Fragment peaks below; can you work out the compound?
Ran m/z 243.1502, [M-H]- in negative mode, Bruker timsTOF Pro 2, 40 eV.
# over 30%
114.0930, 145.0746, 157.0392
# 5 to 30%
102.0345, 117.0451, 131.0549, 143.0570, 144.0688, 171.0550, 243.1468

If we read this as [M-H]-, the neutral should be 243.1502 + 1.0073 = 244.1575 Da.
6 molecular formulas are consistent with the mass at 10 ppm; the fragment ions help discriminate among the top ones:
C15H20N2O -0.4 ppm, 95%
C10H20F4N2 +5.0 ppm, 33%
C8H17FN8 +6.0 ppm, 53%
Going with C15H20N2O here - most fragments fit it, -0.4 ppm off, RDBE 7.
Can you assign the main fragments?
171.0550 C10H7N2O-, loss of C5H12
157.0392 C9H5N2O-, loss of C6H14
145.0746 C9H9N2-, loss of C6H10O
144.0688 C9H8N2-, loss of C6H11O
114.0930 C6H12NO-, loss of C9H7N
Structural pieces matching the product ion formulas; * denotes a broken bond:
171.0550 *C(=O)Nc1c(C)[nH]c2ccccc12
157.0392 *C(=O)Nc1c(*)[nH]c2ccccc12
145.0746 *Nc1c(C)[nH]c2ccccc12
144.0688 *Nc1c(C)[nH]c2ccccc12
Note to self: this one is Cc1[nH]c2ccccc2c1NC(=O)CC(C)(C)C, C15H20N2O.
